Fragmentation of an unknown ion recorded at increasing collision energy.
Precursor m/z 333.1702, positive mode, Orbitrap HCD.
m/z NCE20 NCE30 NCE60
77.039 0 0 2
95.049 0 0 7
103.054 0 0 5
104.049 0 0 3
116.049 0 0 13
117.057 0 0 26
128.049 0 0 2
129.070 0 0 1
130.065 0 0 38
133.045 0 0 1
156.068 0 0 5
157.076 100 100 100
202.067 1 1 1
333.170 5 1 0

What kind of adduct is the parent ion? [M+H]+
Peak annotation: 157.076 C10H9N2+, 130.065 C9H8N+, 117.057 C8H7N+, 116.049 C8H6N+
Candidate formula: C20H20N4O
Structure, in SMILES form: O=C1CCCc2cc(NCc3ccn(-c4ccccc4)n3)ccc2N1
